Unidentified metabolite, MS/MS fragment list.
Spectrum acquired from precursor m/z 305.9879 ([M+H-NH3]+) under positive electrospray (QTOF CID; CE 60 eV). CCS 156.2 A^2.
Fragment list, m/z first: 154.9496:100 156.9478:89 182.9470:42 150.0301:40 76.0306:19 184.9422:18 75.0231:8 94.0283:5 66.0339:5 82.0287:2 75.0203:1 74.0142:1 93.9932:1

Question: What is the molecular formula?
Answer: C12H11BrN4O2
Question: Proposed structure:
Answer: Cn1cc(C(N)=O)c(NC(=O)c2ccc(Br)cc2)n1
